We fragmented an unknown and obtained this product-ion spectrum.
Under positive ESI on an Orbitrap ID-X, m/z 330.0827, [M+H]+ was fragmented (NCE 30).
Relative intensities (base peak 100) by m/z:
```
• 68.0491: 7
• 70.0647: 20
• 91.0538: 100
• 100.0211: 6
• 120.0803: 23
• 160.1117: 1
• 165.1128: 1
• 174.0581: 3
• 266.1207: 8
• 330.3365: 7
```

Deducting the [M+H]+ adduct from the precursor gives 330.0827 - 1.0073 = 329.0754 Da.
34 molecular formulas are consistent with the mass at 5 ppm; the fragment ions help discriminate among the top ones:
C14H19NO4S2 -0.4 ppm, 99%
C12H13F2N5O2S -1.2 ppm, 100%
C13H17FN3O2PS -2.7 ppm, 99%
C8H20N5O3PS2 +2.8 ppm, 100%
C11H17F2NO6S +2.9 ppm, 99%
Candidate C14H19NO4S2 preferred (-0.4 ppm, RDBE 6); candidates such as C12H13F2N5O2S achieve the same coverage only with more heteroatom kinds.
Breaking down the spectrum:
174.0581 C7H12NO2S+, loss of C7H8O2S
100.0211 C4H6NS+, loss of C10H14O4S
91.0538 C7H7+, loss of C7H13NO4S2; benzyl/tropylium
70.0647 C4H8N+, loss of C10H12O4S2; pyrrolinium (proline/pyrrolidine immonium)
68.0491 C4H6N+, loss of C10H14O4S2
Best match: c1(CS(=O)(=O)N2CCC(SCC(=O)OC)C2)ccccc1 [C14H19NO4S2]
Note: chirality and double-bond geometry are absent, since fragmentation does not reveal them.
